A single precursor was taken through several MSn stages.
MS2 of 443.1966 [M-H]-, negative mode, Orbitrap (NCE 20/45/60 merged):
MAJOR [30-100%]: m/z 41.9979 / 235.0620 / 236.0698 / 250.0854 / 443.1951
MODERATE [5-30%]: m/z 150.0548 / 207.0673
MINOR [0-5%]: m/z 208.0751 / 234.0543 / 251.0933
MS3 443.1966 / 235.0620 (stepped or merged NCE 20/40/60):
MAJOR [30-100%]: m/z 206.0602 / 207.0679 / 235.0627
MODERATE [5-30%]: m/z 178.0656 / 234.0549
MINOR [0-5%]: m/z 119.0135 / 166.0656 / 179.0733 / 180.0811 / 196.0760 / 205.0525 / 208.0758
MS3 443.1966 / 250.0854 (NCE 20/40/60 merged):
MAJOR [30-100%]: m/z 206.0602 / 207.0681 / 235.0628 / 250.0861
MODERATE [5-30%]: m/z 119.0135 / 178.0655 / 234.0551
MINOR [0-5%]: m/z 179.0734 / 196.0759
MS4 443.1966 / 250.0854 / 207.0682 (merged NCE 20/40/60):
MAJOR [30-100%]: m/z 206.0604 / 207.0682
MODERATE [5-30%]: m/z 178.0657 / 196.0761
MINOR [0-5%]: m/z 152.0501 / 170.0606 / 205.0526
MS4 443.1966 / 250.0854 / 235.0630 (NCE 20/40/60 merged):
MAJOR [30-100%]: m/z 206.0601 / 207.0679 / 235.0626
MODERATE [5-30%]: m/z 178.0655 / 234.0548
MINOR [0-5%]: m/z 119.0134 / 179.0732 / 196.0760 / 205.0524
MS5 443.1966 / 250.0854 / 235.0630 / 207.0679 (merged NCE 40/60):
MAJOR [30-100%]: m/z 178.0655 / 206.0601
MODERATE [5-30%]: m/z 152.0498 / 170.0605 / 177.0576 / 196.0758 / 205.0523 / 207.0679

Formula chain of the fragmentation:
C27H27N2O4-, minus C11H15NO2 gives C16H12NO2-, minus C2H3O gives C14H9NO-
C27H27N2O4-, minus C11H15NO2 gives C16H12NO2-, minus CH3 gives C15H9NO2-, minus CO gives C14H9NO-
formula	C27H28N2O4
smiles	CCOc1ccc(C(CNC(=O)c2ccccc2OC)c2c[nH]c3ccccc23)cc1OC
